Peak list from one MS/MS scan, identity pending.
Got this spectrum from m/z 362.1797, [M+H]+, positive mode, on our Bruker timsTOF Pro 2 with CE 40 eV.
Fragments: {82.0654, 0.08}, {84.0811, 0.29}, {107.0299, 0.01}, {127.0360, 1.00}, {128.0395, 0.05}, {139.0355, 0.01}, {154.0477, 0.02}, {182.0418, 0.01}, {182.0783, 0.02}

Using [M+H]+, the arithmetic 362.1797 - 1.0073 gives 361.1724 Da for M.
Taking C18H21F2N5O from the 52 candidates at 10 ppm (+2.8 ppm error, RDBE 10).
Main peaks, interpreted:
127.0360 C7H5F2+, loss of C11H17N5O
84.0811 C5H10N+, loss of C13H12F2N4O; tetrahydropyridinium (piperidine type)
82.0654 C5H8N+, loss of C13H14F2N4O
Record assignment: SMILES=O=C(c1cn(C2CCNCC2)nn1)N(Cc1ccc(F)cc1F)C1CC1; formula=C18H21F2N5O
